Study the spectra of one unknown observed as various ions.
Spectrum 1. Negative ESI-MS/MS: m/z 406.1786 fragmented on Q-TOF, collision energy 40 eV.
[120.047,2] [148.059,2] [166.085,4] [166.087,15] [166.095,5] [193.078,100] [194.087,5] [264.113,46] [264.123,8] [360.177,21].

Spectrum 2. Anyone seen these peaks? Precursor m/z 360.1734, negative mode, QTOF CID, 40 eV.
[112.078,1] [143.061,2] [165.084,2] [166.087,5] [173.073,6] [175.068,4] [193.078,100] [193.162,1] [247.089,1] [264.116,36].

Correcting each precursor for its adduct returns 361.1804 from 406.1786 as [M+HCOO]-; 361.1807 from 360.1734 as [M-H]-.
Anyone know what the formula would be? C19H24FN3O3. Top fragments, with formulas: from the [M+HCOO]- precursor, 194.087 C10H11FN2O-; 193.078 C10H10FN2O-; 166.087 C9H12NO2-. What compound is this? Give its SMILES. CC(NC(=O)C1CCCC1)C(=O)Nc1ccc(F)c(N2CCCC2=O)c1.
